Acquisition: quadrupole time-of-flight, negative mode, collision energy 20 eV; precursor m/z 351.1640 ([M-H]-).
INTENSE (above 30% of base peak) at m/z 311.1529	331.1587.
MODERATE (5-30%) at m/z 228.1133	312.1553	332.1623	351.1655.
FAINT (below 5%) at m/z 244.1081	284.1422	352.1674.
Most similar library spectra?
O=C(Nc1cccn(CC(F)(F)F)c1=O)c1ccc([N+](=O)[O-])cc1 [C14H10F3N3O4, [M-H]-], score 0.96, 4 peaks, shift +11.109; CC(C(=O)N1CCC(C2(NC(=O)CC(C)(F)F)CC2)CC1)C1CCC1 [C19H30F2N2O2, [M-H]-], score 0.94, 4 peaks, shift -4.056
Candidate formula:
C17H22F2N4O2
Fragment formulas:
331.1587 C17H20FN4O2-; 311.1529 C17H19N4O2-; 228.1133 C13H14N3O-
Tentative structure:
Cn1ccnc1C1C(C(=O)NC2CC(F)(F)C2)CCC(=O)N1C1CC1
Name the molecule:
(2S,3S)-1-cyclopropyl-N-(3,3-difluorocyclobutyl)-2-(1-methyl-1H-imidazol-2-yl)-6-oxopiperidine-3-carboxamide
